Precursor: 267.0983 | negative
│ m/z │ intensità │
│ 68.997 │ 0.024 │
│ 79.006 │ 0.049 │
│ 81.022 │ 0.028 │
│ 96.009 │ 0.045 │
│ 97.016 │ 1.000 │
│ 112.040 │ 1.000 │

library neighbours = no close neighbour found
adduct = [M-H]-
neutral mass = 268.1059
candidate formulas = C12H16N2O5 (-1.3 ppm), C8H12F4N6 (-1.4 ppm), C9H17FN2O6 (-5.6 ppm), C11H19F2O3P (+5.9 ppm); 23 CHNOPSFCl formulas within 10 ppm
formula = C12H16N2O5
precursor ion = C12H15N2O5-
fragments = 112.040 C5H6NO2-; 96.009 C4H2NO2-
smiles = COCc1cc(C(=O)N2CCCCC2C(=O)O)no1
instrument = Bruker timsTOF Pro 2
collision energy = 60 eV
ccs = 171.3
